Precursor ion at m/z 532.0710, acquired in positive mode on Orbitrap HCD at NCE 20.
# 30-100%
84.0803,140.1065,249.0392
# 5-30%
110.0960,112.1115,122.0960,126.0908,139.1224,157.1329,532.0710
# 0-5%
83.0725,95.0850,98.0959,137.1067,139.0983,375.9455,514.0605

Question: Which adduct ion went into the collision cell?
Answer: [M+H]+
Question: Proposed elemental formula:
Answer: C21H21F3IN3O2
Question: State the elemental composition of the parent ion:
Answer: C21H22F3IN3O2+
Question: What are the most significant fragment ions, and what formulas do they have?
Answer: 249.0392 C13H6F3NO+, 140.1065 C8H14NO+, 84.0803 C5H10N+
Question: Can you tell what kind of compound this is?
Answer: Benzenoids > Benzene and substituted derivatives > Benzoic acids and derivatives
Question: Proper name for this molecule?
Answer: Cobimetinib
Question: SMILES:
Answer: O=C(c1ccc(F)c(F)c1Nc1ccc(I)cc1F)N1CC(O)(C2CCCCN2)C1
